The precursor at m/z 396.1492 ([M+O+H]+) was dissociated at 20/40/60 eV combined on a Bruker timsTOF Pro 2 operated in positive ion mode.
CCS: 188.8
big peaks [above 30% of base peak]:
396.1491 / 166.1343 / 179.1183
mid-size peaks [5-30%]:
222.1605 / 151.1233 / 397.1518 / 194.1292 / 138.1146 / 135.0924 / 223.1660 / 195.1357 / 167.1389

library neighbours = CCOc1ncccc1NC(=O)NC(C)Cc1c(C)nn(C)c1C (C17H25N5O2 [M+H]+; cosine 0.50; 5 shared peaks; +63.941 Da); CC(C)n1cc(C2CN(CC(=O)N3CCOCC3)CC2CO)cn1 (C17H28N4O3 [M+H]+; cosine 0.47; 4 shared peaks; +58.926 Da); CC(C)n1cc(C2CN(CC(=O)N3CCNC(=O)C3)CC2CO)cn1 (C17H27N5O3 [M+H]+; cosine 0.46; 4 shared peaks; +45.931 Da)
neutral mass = 379.1463
formula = C19H23ClFN3O2
fragments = 222.1605 C12H20N3O+, 166.1343 C9H16N3+, 151.1233 C9H15N2+
groups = amide; benzene ring; imidazole; aryl fluoride; aryl chloride
smiles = C1Cc2c(nc(C(C)C)n2C)CN1C(=O)C(C)Oc1ccc(F)cc1Cl
